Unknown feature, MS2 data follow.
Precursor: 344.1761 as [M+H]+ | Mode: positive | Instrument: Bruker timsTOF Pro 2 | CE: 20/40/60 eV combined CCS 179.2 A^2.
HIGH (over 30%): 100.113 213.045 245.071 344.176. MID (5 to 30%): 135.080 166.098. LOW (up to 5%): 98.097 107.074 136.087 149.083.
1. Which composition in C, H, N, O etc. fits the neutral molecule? C14H25N5O3S
2. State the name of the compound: N-[2-(methoxymethyl)-5H,6H,7H,8H-[1,2,4]triazolo[1,5-a]pyridin-8-yl]-3-methylpiperidine-1-sulfonamide
3. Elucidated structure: COCc1nc2n(n1)CCCC2NS(=O)(=O)N1CCCC(C)C1
